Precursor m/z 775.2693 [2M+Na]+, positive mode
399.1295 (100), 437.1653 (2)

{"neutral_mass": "376.1399", "formula": "C20H19F3N2O2", "instrument": "Bruker timsTOF Pro 2", "collision_energy": "40 eV", "ccs": "271.4"}
